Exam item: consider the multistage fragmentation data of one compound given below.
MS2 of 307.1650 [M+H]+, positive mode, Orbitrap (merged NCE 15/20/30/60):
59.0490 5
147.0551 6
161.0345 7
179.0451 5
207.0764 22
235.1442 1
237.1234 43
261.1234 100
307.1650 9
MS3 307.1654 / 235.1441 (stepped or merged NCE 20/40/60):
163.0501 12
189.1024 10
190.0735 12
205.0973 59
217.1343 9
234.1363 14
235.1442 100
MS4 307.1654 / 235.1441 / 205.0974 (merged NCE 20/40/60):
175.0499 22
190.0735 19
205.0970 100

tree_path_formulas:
C16H23N2O4+, minus C3H4O2 gives C13H19N2O2+, minus C2H6 gives C11H13N2O2+
Suggest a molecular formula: C16H22N2O4
Structure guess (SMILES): CCOC(=O)Nc1ccc2c(c1)N(CC)C(=O)C(C)(C)CO2
